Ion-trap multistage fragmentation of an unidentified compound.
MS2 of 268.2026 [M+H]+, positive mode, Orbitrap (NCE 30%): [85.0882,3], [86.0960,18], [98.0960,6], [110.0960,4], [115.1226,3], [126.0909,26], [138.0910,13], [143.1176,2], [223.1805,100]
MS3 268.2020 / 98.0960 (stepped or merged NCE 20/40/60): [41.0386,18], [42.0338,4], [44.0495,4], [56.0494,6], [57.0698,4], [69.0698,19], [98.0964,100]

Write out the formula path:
C14H26N3O2+, minus C8H14N2O2 gives C6H12N+
Q: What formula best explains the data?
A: C14H25N3O2
Q: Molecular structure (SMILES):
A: CC(C)C(C)(NCc1nc(C(C)(C)C)co1)C(N)=O
